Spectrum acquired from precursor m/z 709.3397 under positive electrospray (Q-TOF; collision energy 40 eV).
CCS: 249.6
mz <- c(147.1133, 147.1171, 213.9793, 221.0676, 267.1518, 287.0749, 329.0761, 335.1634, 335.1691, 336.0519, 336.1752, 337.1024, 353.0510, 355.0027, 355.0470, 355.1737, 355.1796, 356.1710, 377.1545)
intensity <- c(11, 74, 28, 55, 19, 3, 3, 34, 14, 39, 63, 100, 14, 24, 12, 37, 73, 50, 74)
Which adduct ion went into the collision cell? [2M+H]+
Molecular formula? C17H21F3N4O
Q: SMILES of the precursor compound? CC(C)Cc1ccccc1CNC(=O)Nc1cn(C)nc1C(F)(F)F
Structure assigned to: 3-[1-methyl-3-(trifluoromethyl)-1H-pyrazol-4-yl]-1-{[2-(2-methylpropyl)phenyl]methyl}urea
